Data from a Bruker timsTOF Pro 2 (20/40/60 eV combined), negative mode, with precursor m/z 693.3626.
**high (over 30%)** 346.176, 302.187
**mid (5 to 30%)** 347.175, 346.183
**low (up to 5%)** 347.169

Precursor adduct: [2M-H]-. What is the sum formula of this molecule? C18H25N3O4. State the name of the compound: 6-({1-[1-(morpholin-4-yl)cyclopentyl]ethyl}carbamoyl)pyridine-3-carboxylic acid. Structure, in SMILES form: CC(NC(=O)c1ccc(C(=O)O)cn1)C1(N2CCOCC2)CCCC1.
